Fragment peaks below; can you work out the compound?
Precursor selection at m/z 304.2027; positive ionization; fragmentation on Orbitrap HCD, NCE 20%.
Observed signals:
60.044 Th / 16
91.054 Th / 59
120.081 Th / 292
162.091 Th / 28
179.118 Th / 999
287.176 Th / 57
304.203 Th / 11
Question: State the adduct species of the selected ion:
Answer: [M+H]+
Question: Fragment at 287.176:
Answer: C17H23N2O2+
Question: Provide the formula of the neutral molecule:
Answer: C17H25N3O2
Question: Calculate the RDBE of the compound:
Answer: 7
Question: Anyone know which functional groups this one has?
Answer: amide, urea, benzene ring
Question: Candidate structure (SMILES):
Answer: NC(=O)CCN(Cc1ccccc1)C(=O)NC1CCCCC1
